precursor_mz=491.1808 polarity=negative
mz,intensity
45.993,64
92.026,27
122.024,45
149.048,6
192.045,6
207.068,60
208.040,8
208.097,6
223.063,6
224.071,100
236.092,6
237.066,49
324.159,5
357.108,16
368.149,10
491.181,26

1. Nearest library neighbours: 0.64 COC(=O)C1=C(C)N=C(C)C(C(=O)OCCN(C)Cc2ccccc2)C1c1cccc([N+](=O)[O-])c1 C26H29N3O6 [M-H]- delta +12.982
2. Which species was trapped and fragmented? [M-H]-
3. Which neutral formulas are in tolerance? C18H27F3N8O3S (+0.4 ppm), C15H32Cl2F2N10S (+0.7 ppm), C27H28N2O7 (-3.2 ppm); 160 CHNOPSFCl formulas within 5 ppm
4. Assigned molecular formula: C27H28N2O7
5. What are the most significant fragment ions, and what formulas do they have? 357.108 C18H17N2O6-, 237.066 C14H9N2O2-, 122.024 C6H4NO2-, 92.026 C6H4O-, 45.993 NO2-
6. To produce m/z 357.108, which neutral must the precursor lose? C9H10O
7. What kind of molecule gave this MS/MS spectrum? Organoheterocyclic compounds > Pyridines and derivatives > Hydropyridines
8. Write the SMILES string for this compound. COCCOC(=O)C1=C(C)NC(C)=C(C(=O)OCC=Cc2ccccc2)C1c1cccc([N+](=O)[O-])c1
9. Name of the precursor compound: cilnidipine
10. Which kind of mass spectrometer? Orbitrap ID-X, MSn scans merged into one pseudo-MS2
11. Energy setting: merged NCE 20/30/40/60
